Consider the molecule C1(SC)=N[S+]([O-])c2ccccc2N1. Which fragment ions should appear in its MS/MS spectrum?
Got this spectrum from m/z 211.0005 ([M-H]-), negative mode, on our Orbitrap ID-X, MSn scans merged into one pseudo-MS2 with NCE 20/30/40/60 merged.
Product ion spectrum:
**BIG PEAKS, 30-100%** 164.0046
**MID-SIZE PEAKS, 5-30%** 57.9755	115.0300	116.0379	132.0327	162.9970	210.9998
**SMALL PEAKS, 0-5%** 135.0021	150.0016
